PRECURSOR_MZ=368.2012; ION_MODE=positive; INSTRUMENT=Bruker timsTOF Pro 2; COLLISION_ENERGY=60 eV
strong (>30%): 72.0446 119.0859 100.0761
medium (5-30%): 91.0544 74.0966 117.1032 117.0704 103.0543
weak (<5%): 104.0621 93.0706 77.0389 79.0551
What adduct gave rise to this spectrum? [M+H]+. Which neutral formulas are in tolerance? C18H26F5NO (+1.3 ppm), C16H34NO4PS (-1.9 ppm), C18H29N3O3S (+2.6 ppm), C15H28ClF2N5O (-3.1 ppm), C14H29N3O8 (-4.2 ppm); 44 CHNOPSFCl formulas within 10 ppm. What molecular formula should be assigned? C18H29N3O3S. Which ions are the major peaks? 119.0859 C9H11+, 117.1032 C5H13N2O+, 100.0761 C5H10NO+, 74.0966 C4H12N+, 72.0446 C3H6NO+. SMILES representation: CCN(CC)C(=O)N1CCN(S(=O)(=O)c2c(C)cc(C)cc2C)CC1.
